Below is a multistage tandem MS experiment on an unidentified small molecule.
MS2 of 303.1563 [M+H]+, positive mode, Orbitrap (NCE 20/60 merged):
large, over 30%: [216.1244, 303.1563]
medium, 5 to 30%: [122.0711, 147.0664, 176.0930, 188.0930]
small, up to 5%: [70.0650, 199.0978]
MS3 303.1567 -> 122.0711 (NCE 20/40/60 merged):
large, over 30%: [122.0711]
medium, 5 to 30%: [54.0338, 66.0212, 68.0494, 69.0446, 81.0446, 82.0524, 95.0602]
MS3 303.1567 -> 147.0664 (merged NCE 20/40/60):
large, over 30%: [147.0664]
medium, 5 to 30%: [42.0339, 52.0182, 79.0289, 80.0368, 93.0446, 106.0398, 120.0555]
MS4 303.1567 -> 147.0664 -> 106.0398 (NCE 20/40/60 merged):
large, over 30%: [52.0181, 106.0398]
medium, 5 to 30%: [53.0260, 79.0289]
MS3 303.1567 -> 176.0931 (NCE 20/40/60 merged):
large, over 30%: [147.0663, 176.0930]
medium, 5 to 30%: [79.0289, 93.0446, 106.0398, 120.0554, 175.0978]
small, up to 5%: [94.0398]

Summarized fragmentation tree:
C14H19N6O2+ -(C7H12N2O2)-> C7H7N4+ -(C2H3N)-> C5H4N3+
C14H19N6O2+ -(C6H9NO2)-> C8H10N5+
FORMULA: C14H18N6O2
SMILES: Cc1nc(N2CCC(N3CCOC3=O)C2)c2cnn(C)c2n1
NAME: 3-(1-{1,6-dimethyl-1H-pyrazolo[3,4-d]pyrimidin-4-yl}pyrrolidin-3-yl)-1,3-oxazolidin-2-one
